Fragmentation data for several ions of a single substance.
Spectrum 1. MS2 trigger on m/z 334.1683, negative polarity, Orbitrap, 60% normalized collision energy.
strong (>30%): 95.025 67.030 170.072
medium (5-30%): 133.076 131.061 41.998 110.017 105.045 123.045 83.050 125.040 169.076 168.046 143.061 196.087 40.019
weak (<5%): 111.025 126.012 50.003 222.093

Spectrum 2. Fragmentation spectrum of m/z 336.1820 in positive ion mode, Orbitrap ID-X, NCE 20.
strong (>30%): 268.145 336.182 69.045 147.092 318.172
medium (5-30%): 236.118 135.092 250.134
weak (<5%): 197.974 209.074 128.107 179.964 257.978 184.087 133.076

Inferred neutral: 335.1756 from 334.1683 as [M-H]-; 335.1747 from 336.1820 as [M+H]+
FORMULA	C19H21N5O
FRAGMENTS	from the [M-H]- precursor, 40.019 C2H2N-
SMILES	OC(c1ncc[nH]1)C1CCN(c2cnc(-c3ccccc3)cn2)CC1
